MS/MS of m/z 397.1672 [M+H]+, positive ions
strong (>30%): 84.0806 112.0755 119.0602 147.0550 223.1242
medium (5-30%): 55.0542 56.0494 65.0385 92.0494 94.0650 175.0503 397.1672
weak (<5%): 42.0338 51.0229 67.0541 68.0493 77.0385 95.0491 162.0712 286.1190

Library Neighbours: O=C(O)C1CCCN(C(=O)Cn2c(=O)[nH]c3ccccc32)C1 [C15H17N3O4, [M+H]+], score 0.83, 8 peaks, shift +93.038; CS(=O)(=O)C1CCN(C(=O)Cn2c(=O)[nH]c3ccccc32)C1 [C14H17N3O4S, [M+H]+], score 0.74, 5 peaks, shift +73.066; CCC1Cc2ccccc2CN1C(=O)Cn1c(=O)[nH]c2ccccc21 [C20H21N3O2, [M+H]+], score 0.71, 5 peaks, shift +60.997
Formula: C21H21FN4O3
Fragments: 223.1242 C12H16FN2O+, 175.0503 C9H7N2O2+, 147.0550 C8H7N2O+, 119.0602 C7H7N2+, 112.0755 C6H10NO+, 92.0494 C6H6N+, 84.0806 C5H10N+, 65.0385 C5H5+
Diagnostic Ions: 84.0806 = tetrahydropyridinium (piperidine type)
Groups: amide; benzene ring; piperidine; imidazole; aryl fluoride
Smiles: O=C(Nc1cccc(F)c1)C1CCN(C(=O)Cn2c(=O)[nH]c3ccccc32)CC1
Instrument: Orbitrap ID-X, MSn scans merged into one pseudo-MS2
Collision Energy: NCE 20/30/40/60 merged
